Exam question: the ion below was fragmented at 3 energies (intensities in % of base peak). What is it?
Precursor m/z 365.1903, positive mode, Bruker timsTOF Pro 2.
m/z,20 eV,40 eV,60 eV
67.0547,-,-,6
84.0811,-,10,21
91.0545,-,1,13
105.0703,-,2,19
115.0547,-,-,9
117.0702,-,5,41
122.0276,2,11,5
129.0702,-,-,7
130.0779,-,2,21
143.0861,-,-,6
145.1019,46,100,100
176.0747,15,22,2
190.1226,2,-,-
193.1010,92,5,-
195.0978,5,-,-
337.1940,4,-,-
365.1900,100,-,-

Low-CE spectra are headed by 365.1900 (C19H29N2O3S+); high-CE spectra are headed by 145.1019 (C11H13+).
ADDUCT: [M+H]+
FRAGMENTS: 176.0747 C7H14NO2S+, 145.1019 C11H13+, 130.0779 C10H10+, 122.0276 C3H8NO2S+, 117.0702 C9H9+, 105.0703 C8H9+, 91.0545 C7H7+, 84.0811 C5H10N+
FORMULA: C19H28N2O3S
SMILES: CCS(=O)(=O)N1CCC(NC(=O)Cc2ccc3c(c2)CCCC3)CC1
